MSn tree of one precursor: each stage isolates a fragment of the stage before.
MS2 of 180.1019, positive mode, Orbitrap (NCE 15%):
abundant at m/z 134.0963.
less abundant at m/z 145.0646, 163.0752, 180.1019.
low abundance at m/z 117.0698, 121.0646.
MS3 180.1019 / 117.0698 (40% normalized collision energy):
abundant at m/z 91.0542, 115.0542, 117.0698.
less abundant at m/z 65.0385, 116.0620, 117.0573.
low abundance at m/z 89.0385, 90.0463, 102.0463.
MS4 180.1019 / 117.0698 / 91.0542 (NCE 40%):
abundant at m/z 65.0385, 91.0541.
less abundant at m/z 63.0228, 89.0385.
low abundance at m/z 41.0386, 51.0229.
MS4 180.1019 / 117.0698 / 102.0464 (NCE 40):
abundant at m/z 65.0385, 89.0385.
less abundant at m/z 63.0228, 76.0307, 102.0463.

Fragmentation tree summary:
C10H14NO2+, minus CH5NO2 gives C9H9+, minus C2H2 gives C7H7+
C10H14NO2+, minus CH5NO2 gives C9H9+, minus CH3 gives C8H6+
- The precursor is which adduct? [M+H]+
- Molecular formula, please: C10H13NO2
- Proposed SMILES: Cc1ccc(CC(N)C(=O)O)cc1
